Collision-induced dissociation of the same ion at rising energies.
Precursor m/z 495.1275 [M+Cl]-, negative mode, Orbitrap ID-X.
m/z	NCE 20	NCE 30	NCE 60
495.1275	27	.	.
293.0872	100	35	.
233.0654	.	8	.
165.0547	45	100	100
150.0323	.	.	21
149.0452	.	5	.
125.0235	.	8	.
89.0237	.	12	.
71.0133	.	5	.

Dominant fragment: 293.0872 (C11H17O9-) at low energy, 165.0547 (C9H9O3-) at high energy.
Formula	C20H28O12
Class	Organic oxygen compounds / Organooxygen compounds
Np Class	Polyketides; Phloroglucinols; Acyl phloroglucinols
Name	Apiopaeonoside
Smiles	COc1ccc(C(C)=O)c(OC2OC(COC3OCC(O)(CO)C3O)C(O)C(O)C2O)c1
